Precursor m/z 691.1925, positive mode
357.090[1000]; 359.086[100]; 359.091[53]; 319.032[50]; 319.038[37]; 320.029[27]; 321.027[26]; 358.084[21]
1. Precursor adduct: [2M+Na]+
2. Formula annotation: C13H22N2O4S2
3. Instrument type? Bruker timsTOF Pro 2
4. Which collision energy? 20 eV
5. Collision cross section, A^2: 243.5
